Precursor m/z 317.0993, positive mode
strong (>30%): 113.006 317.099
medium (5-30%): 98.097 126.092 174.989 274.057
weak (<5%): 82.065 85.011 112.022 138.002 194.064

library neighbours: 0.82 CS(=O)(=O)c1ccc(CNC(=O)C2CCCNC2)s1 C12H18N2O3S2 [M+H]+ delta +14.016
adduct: [M+H]+
formula: C13H20N2O3S2
fragments: 274.057 C11H16NO3S2+; 174.989 C6H7O2S2+; 126.092 C7H12NO+
smiles: CC1NCCCC1C(=O)NCc1ccc(S(C)(=O)=O)s1
instrument: Bruker timsTOF Pro 2
collision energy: 20/40/60 eV combined
ccs: 174.4
